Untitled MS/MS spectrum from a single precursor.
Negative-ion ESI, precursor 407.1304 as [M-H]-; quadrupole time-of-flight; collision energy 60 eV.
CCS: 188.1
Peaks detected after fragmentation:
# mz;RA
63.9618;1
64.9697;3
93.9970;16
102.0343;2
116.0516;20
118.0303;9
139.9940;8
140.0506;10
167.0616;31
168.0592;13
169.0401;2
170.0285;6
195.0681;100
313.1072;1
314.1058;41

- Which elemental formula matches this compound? C20H20N6O2S
- Structure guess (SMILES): CNS(=O)(=O)c1ccc(C(C)Nc2ccc3nnc(-c4ccccc4)n3n2)cc1
- Which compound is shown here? N-methyl-4-[1-({3-phenyl-[1,2,4]triazolo[4,3-b]pyridazin-6-yl}amino)ethyl]benzene-1-sulfonamide
